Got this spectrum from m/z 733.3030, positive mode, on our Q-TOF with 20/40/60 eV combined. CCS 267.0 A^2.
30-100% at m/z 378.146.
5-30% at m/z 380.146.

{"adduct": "[2M+Na]+", "formula": "C16H25N3O4S"}
